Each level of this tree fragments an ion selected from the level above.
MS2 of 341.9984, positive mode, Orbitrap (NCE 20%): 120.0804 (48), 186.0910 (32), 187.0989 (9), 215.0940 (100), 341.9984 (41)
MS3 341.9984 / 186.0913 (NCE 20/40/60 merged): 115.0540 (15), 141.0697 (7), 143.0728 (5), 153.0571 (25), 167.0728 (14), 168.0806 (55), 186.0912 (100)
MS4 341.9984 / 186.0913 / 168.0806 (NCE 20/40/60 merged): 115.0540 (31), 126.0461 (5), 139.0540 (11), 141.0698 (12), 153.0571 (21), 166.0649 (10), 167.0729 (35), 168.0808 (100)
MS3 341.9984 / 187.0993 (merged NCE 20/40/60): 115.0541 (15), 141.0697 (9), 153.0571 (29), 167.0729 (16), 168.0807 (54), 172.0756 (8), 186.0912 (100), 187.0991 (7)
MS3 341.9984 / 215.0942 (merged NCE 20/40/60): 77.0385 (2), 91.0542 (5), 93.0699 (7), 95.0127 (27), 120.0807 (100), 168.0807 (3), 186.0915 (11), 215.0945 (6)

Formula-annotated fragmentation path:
C13H13INO2+, minus CHIO gives C12H12NO+, minus H2O gives C12H10N+
C13H13INO2+, minus CIO gives C12H13NO+
C13H13INO2+, minus I gives C13H13NO2+
- Which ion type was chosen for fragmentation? [M+H]+
- Chemical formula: C13H12INO2
- Name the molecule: N-(4-iodo-2,5-dimethylphenyl)-2-furamide
- Identify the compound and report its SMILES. c1(NC(=O)c2ccco2)cc(C)c(I)cc1C
